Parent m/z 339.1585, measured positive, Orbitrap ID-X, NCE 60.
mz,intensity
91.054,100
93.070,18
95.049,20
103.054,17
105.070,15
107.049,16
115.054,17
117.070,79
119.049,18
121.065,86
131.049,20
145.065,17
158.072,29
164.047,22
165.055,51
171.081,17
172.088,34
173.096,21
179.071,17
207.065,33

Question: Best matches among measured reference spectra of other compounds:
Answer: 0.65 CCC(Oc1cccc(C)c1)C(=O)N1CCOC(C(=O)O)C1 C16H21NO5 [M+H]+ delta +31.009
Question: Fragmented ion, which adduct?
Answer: [M+H-2H2O]+
Question: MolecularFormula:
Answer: C21H26O6
Question: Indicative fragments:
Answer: 91.054 = benzyl/tropylium
Question: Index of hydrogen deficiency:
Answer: 9
Question: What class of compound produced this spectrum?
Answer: Stilbenes
Question: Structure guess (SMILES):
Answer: COc1cc(CCc2ccc(OCC(O)C(C)(C)O)cc2)cc2c1OCO2
